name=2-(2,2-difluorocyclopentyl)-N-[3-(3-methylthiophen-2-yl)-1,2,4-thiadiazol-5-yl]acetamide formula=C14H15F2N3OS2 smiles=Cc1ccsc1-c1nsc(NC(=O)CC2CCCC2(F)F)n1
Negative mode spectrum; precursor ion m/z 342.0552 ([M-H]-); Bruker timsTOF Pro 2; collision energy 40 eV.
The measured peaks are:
major at m/z 196.0009	187.0690	167.0623.
moderate at m/z 322.0504	302.0444	147.0560	119.0613.
minor at m/z 342.0551	274.0481	274.0107	179.0281	119.0247.
CCS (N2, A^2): 181.5
